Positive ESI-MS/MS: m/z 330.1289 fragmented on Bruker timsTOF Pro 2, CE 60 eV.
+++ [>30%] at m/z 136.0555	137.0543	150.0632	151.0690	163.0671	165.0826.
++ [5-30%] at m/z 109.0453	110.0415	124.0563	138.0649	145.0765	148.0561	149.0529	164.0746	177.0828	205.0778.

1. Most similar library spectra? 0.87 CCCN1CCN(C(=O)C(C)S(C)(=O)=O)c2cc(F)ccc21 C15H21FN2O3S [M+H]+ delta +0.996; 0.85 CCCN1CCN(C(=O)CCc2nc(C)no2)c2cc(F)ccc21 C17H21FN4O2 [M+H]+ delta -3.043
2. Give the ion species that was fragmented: [M+H]+
3. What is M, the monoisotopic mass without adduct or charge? 329.1209
4. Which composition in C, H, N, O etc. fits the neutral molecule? C14H20FN3O3S
5. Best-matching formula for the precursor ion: C14H21FN3O3S+
6. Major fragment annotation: 177.0828 C10H10FN2+; 165.0826 C9H10FN2+; 163.0671 C9H8FN2+; 145.0765 C9H9N2+; 136.0555 C8H7FN+; 124.0563 C7H7FN+; 110.0415 C6H5FN+; 109.0453 C7H6F+
7. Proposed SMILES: CCCN1CCN(C(=O)CS(=O)(=O)NC)c2cc(F)ccc21
